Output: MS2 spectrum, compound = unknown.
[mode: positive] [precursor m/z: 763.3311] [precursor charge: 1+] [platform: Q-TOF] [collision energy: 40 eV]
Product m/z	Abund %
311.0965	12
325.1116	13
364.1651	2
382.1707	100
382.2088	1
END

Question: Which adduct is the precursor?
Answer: [2M+H]+
Question: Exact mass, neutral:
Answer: 381.1623
Question: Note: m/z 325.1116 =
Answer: C17H17N4OS+
Question: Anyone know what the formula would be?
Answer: C20H23N5OS
Question: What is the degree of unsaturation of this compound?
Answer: 12
Question: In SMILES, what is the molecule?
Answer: C1(C)CN(C(=O)c2csc(-c3cnn(-c4ccccc4)c3)n2)CC(C)N1C
